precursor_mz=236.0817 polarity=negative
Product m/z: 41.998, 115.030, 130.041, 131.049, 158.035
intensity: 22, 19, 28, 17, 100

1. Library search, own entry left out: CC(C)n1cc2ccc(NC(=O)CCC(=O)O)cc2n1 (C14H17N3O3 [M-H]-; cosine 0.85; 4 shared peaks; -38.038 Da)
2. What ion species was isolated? [M-H]-
3. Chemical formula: C14H11N3O
4. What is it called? OAC1
5. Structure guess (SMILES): O=C(Nc1cc2cc[nH]c2cn1)c1ccccc1
6. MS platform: Orbitrap ID-X
7. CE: 60% (normalized)
